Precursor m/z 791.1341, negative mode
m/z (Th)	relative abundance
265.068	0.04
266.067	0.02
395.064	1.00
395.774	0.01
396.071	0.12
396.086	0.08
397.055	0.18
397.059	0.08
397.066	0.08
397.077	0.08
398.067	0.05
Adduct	[2M-H]-
Neutral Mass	396.0711
Formula	C18H18ClFN2O3S
Precursor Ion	C36H35Cl2F2N4O6S2-
Rdbe	10
Instrument	Bruker timsTOF Pro 2
Collision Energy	40 eV
